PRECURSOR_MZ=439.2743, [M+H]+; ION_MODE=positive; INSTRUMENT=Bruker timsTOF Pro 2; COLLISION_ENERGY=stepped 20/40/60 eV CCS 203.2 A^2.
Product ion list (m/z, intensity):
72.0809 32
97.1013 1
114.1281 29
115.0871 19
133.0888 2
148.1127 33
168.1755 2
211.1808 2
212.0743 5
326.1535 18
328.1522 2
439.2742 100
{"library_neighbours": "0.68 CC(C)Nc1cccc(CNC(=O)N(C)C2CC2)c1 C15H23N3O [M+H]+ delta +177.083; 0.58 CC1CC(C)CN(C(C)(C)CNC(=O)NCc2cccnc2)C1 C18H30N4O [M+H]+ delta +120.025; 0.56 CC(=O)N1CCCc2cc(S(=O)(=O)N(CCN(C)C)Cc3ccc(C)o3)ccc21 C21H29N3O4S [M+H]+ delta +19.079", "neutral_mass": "438.2665", "candidate_formulas": "C22H38N4O3S (+1.3 ppm), C25H40FO3P (-6.6 ppm), C23H36F2N4S (+9.5 ppm); 65 CHNOPSFCl formulas within 10 ppm", "formula": "C22H38N4O3S", "fragments": "326.1535 C15H24N3O3S+; 148.1127 C10H14N+; 115.0871 C5H11N2O+; 114.1281 C7H16N+; 72.0809 C4H10N+", "groups": "tertiary amine, sulfonamide, urea, benzene ring, piperidine", "smiles": "CC1CC(C)CN(C(C)(C)CNC(=O)NC(C)c2ccc(S(=O)(=O)N(C)C)cc2)C1"}
